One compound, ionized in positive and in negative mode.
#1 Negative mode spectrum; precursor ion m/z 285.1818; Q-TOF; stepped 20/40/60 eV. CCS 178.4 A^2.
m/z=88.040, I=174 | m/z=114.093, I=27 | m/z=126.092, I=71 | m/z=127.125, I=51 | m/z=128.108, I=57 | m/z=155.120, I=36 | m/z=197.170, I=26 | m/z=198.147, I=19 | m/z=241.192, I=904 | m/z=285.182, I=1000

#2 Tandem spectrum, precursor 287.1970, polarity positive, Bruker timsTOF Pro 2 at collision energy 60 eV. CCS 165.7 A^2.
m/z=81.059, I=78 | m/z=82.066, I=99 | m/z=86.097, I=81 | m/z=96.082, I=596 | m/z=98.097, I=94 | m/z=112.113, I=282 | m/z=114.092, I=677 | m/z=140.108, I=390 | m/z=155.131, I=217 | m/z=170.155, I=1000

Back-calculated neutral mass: 286.1891 from 285.1818 as [M-H]-, 286.1897 from 287.1970 as [M+H]+.
- Formula: C14H26N2O4
- For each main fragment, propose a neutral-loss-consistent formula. from the [M-H]- precursor, 241.192 C13H25N2O2-, 128.108 C7H14NO-, 127.125 C7H15N2-, 126.092 C7H12NO-, 88.040 C3H6NO2-
- Suggested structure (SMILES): CC1CN(C(C(=O)N(C)CC(=O)O)C(C)C)CC(C)O1
